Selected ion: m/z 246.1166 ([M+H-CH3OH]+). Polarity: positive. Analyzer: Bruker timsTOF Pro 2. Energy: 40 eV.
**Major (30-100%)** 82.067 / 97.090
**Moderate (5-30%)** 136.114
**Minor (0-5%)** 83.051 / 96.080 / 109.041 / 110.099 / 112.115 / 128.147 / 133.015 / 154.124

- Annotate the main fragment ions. 112.115 C7H14N+, 97.090 C6H11N+, 82.067 C5H8N+
- Suggest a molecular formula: C12H23NO4S
- Please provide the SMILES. COC1(C)CCCN(S(=O)(=O)CC2CCOC2)C1
